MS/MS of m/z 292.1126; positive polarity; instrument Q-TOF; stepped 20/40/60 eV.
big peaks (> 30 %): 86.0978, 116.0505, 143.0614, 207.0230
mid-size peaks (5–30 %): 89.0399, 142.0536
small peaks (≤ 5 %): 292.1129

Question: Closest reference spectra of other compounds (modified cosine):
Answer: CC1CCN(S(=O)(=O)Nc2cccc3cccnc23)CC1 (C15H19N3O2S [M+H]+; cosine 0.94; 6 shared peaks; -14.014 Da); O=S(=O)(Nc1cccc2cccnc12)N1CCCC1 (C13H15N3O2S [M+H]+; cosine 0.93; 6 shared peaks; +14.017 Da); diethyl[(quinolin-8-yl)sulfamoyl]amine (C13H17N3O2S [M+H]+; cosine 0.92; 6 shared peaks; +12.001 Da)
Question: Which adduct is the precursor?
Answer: [M+H]+
Question: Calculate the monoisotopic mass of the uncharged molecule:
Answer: 291.1041
Question: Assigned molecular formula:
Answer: C14H17N3O2S
Question: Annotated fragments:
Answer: 207.0230 C9H7N2O2S+; 143.0614 C9H7N2+; 86.0978 C5H12N+
Question: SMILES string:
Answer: C1CCCN(S(=O)(=O)Nc2cccc3cccnc23)C1
